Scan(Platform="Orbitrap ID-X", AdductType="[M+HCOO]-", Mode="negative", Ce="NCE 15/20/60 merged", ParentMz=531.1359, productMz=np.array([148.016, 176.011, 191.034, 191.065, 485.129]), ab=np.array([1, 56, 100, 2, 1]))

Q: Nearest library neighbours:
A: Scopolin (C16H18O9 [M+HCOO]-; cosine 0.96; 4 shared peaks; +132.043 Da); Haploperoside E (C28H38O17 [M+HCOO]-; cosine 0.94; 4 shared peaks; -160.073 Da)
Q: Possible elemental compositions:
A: C16H23FN10O3S2 (-0.6 ppm), C21H26O13 (+0.7 ppm), C15H27N4O12P (+2.9 ppm), C16H26ClF2N6O5P (+3.7 ppm), C19H23FN4O10 (-4.4 ppm); 209 CHNOPSFCl formulas within 5 ppm
Q: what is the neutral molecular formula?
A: C21H26O13
Q: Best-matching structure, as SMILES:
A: COc1cc2ccc(=O)oc2cc1OC1OC(COC2OCC(O)C(O)C2O)C(O)C(O)C1O
Q: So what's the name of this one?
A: Fabiatrin
Q: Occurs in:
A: Atractylodes lancea
